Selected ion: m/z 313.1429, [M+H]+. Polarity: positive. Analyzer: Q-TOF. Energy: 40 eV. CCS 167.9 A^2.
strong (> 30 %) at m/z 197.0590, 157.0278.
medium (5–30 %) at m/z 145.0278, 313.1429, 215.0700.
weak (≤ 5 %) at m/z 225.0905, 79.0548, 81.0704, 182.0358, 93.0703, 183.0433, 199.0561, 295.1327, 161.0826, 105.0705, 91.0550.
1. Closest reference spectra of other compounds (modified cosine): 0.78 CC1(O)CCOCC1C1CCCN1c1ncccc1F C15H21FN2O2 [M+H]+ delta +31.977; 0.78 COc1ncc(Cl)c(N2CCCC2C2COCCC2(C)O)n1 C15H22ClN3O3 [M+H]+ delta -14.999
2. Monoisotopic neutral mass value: 312.1353
3. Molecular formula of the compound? C14H21ClN4O2
4. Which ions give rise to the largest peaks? 197.0590 C8H10ClN4+, 157.0278 C5H6ClN4+, 145.0278 C4H6ClN4+
5. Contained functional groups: alcohol; pyrrolidine; pyrimidine; aryl chloride
6. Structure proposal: CC1(O)CCOCC1C1CCCN1c1ncnc(N)c1Cl
7. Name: 3-[1-(6-amino-5-chloropyrimidin-4-yl)pyrrolidin-2-yl]-4-methyloxan-4-ol
